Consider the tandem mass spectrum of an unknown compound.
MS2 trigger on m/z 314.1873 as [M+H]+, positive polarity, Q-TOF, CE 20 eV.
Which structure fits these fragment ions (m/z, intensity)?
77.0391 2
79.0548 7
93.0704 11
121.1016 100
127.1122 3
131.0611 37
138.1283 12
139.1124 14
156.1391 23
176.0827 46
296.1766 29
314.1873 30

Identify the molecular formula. C18H23N3O2
Propose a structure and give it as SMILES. N#Cc1ccc(NCC(=O)N2CCC(O)C23CCCCC3)cc1
